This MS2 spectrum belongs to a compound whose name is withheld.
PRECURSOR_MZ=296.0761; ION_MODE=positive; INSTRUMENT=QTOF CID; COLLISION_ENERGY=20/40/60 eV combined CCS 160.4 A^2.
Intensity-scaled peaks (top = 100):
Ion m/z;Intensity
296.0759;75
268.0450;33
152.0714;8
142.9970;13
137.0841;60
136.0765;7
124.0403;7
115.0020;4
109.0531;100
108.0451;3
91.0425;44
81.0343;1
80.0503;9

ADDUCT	[M+H]+
FRAGMENTS	268.0450 C12H11FNO3S+; 142.9970 C6H4FOS+; 137.0841 C8H11NO+; 115.0020 C5H4FS+
FORMULA	C14H14FNO3S
GROUPS	benzene ring, pyridine, aryl fluoride
SMILES	CCOc1cccc(CS(=O)(=O)c2ccccc2F)n1
NAME	2-ethoxy-6-[(2-fluorobenzenesulfonyl)methyl]pyridine
